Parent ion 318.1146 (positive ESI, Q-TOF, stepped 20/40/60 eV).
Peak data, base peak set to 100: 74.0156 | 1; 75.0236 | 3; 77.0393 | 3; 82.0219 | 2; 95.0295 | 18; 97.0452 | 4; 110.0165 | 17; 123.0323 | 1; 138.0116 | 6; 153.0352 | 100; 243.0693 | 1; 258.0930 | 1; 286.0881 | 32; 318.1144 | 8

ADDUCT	[M+H]+
NEUTRAL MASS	317.1063
PRECURSOR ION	C17H17FNO4+
FRAGMENTS	286.0881 C16H13FNO3+; 153.0352 C8H6FO2+; 95.0295 C6H4F+
NEUTRAL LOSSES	CH4O (methanol) to 286.0881
FORMULA	C17H16FNO4
RDBE	10
GROUPS	ester, amide, methoxy, benzene ring, aryl fluoride
SMILES	COC(=O)c1cc(C)cc(NC(=O)c2cc(F)ccc2OC)c1
